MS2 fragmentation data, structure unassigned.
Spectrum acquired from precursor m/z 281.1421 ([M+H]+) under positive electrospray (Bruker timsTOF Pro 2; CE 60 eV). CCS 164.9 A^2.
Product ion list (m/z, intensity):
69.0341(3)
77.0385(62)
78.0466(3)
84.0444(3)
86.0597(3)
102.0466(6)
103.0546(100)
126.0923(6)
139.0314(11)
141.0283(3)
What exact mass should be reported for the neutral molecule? 280.1342
Major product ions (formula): 139.0314 C8H8Cl+; 103.0546 C8H7+; 77.0385 C6H5+
Assign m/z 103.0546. C8H7+
Formula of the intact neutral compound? C15H21ClN2O
How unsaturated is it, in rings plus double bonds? 6
Annotated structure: CC(c1ccccc1Cl)N(C(=O)CCCN)C1CC1
Proposed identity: 4-amino-N-[1-(2-chlorophenyl)ethyl]-N-cyclopropylbutanamide
